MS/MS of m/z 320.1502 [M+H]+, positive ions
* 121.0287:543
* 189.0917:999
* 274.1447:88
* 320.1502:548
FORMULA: C17H21NO5
FRAGMENTS: 274.1447 C16H20NO3+; 189.0917 C12H13O2+; 121.0287 C7H5O2+
SMILES: O=C(O)C1CN(C(=O)c2ccc(OC3CCCC3)cc2)CCO1
INSTRUMENT: Bruker timsTOF Pro 2
COLLISION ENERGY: 20 eV
CCS: 180.2
